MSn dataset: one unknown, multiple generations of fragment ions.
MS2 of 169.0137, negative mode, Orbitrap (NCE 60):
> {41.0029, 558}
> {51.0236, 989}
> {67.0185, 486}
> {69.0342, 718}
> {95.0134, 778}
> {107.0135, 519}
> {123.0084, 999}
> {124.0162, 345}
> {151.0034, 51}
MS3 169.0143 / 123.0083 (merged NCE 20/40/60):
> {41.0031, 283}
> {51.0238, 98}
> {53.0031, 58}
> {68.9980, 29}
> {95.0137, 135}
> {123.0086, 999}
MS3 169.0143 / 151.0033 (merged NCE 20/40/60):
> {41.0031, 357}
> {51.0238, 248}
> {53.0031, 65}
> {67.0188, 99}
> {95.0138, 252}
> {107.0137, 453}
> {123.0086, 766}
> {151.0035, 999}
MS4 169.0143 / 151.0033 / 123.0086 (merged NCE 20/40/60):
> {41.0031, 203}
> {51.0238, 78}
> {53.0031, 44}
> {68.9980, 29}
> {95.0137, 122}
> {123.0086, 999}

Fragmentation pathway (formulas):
C7H5O5-, minus CH2O2 gives C6H3O3-
C7H5O5-, minus H2O gives C7H3O4-, minus CO gives C6H3O3-
Adduct	[M-H]-
Formula	C7H6O5
Class	Benzoic acids and derivatives
Smiles	O=C(O)c1ccc(O)c(O)c1O
Name	2,3,4-TRIHYDROXYBENZOIC ACID
